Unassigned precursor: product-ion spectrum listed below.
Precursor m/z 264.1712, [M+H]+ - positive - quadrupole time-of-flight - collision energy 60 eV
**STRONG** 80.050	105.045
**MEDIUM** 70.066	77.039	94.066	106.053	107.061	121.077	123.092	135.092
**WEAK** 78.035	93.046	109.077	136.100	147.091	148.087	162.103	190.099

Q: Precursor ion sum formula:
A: C14H22N3O2+
Q: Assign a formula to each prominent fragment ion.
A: 123.092 C7H11N2+; 121.077 C7H9N2+; 107.061 C6H7N2+; 105.045 C6H5N2+; 80.050 C5H6N+
Q: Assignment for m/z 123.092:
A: C7H11N2+
Q: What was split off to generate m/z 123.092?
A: C7H11NO2
Q: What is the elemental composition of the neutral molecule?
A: C14H21N3O2
Q: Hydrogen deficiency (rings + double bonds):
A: 6
Q: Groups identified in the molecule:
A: amide
Q: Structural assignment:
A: Cc1nc(C)c(C(=O)NC2COCC2(C)C)nc1C
Q: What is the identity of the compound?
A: N-(4,4-dimethyloxolan-3-yl)-3,5,6-trimethylpyrazine-2-carboxamide
